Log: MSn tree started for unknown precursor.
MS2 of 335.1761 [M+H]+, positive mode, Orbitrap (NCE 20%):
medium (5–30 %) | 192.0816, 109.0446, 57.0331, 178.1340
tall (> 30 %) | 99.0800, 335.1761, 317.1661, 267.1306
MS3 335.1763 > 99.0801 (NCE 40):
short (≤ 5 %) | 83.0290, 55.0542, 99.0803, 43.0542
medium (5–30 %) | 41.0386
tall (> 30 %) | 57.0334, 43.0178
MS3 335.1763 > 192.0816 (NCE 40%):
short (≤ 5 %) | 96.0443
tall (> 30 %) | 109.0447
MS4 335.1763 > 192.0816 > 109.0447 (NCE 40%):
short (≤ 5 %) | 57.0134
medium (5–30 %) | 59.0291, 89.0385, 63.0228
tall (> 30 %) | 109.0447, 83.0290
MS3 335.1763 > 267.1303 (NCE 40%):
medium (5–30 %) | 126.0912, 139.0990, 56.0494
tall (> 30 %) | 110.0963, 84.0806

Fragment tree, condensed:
C18H24FN2O3+ -(C12H13FN2O2)-> C6H11O+
C18H24FN2O3+ -(C7H13NO2)-> C11H11FNO+ -(C4H5NO)-> C7H6F+
C18H24FN2O3+ -(CH8O3)-> C17H16FN2+
FORMULA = C18H23FN2O3
SMILES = CC1(C(=O)NC2CCN(Cc3ccc(F)cc3)C2=O)CCCOC1
